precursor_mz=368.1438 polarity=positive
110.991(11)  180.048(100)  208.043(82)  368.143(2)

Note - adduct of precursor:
[M+H]+
What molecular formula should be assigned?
C20H21N3O2S
MS2 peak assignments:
208.043 C10H10NO2S+; 180.048 C9H10NOS+; 110.991 C5H3OS+
Can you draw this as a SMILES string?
c1ccc(C(=O)N2CCCC2C(=O)NCCc2c[nH]c3ccccc23)s1
MS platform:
Bruker timsTOF Pro 2
Energy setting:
20 eV
Collision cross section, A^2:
180.3
